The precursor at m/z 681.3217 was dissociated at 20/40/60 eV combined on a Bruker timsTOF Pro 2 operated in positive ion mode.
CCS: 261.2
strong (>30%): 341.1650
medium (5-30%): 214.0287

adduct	[2M+H]+
formula	C15H24N4O3S
smiles	CC(C)CC1CCN(C(=O)c2cc3n(n2)CCN(C)S3(=O)=O)C1
